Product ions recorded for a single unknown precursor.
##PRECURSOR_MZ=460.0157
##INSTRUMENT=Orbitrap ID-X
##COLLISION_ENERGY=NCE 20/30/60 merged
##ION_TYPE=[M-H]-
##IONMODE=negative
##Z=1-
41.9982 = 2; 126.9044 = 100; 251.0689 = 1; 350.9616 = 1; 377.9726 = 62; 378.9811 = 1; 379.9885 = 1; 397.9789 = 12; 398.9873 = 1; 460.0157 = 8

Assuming [M-H]-, subtracting the adduct gives 460.0157 + 1.0073 = 461.0230 Da for the neutral.
The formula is C16H17FIN3O4 (-3.9 ppm, RDBE 9).
Reading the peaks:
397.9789 C14H10FIN3O2-, loss of C2H6O2
126.9044 I-, loss of C16H16FN3O4; iodide
Fragmentation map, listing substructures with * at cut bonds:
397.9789 *NC(=O)c1cc(C)c(=O)n(C)c1Nc1ccc(I)cc1F
The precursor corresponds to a C16H17FIN3O4 species with structure Cc1cc(C(=O)NOCCO)c(Nc2ccc(I)cc2F)n(C)c1=O.
